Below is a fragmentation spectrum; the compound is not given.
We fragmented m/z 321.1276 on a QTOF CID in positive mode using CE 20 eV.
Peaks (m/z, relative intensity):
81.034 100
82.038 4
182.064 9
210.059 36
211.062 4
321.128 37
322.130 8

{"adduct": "[M+H]+", "fragments": "210.059 C10H12NO2S+; 182.064 C9H12NOS+; 81.034 C5H5O+", "formula": "C16H20N2O3S", "rdbe": "8", "groups": "amide; thioether; furan", "smiles": "CN(Cc1ccco1)C(=O)CSCc1noc2c1CCCC2"}
